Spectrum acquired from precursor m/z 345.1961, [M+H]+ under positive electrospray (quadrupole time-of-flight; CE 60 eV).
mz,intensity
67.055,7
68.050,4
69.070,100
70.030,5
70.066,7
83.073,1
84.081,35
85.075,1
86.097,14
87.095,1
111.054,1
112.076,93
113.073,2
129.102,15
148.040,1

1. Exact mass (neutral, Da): 344.1882
2. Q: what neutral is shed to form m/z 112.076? C9H19N3O2S
3. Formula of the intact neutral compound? C15H28N4O3S
4. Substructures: sulfonamide; urea; piperidine; piperazine
5. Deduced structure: O=C(N1CCCCC1)N1CCN(S(=O)(=O)N2CCCCC2)CC1
